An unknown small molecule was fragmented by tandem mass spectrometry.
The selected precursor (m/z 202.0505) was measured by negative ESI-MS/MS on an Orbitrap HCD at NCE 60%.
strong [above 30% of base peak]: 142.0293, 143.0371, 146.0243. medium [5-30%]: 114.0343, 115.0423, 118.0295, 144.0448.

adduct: [M-H]-
precursor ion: C11H8NO3-
fragments: 143.0371 C9H5NO-; 142.0293 C9H4NO-; 114.0343 C8H4N-
formula: C11H9NO3
rdbe: 8
name: Quininic acid
smiles: COc1ccc2nccc(C(=O)O)c2c1
